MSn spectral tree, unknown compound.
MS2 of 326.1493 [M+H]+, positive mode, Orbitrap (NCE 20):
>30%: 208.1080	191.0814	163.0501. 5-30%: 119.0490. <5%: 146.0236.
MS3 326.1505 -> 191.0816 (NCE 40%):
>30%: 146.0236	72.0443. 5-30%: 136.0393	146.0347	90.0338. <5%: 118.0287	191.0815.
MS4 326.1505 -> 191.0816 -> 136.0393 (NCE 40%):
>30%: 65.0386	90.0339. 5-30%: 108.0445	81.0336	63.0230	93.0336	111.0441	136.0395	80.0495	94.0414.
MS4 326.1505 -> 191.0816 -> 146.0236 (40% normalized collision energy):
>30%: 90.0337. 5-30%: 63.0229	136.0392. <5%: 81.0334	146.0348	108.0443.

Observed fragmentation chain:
C18H20N3O3+ -(C8H9NO)-> C10H11N2O2+ -(C3H5N)-> C7H6NO2+
C18H20N3O3+ -(C8H9NO)-> C10H11N2O2+ -(C2H7N)-> C8H4NO2+
Question: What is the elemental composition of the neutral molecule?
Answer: C18H19N3O3
Question: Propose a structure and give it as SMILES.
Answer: CN(C)C(=O)c1cccc(NC(=O)NC2COc3ccccc32)c1
